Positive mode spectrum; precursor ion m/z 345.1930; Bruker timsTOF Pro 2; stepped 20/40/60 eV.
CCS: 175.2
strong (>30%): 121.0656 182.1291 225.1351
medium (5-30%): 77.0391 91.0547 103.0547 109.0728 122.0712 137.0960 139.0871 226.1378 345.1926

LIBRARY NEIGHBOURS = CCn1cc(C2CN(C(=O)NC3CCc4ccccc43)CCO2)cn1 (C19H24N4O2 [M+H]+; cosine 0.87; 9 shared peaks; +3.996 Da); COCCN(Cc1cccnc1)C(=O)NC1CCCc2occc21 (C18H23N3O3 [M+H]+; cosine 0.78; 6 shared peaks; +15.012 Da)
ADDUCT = [M+H]+
FORMULA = C18H24N4O3
SMILES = CCn1cc(C2CN(C(=O)NC(C)c3cccc(O)c3)CCO2)cn1
